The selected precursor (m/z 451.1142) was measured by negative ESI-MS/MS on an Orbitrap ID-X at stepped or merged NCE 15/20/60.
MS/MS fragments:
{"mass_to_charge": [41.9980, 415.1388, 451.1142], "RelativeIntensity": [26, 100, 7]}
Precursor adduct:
[M+Cl]-
Monoisotopic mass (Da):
416.1460
Which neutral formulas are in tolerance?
C16H20ClF3N8 (-0.9 ppm), C21H19F3N4O2 (-2.9 ppm), C13H29ClN6O3S2 (+4.1 ppm); 89 CHNOPSFCl formulas within 5 ppm
Which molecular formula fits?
C21H19F3N4O2
Which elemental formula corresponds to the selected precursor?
C21H19ClF3N4O2-
What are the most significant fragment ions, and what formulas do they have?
415.1388 C21H18F3N4O2-; 41.9980 CNO-
Determine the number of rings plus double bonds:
13
Propose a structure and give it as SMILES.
N(C(=O)c1ccc(C(F)(F)F)cc1)C1(c2nc(-c3ccncc3)no2)CCCCC1
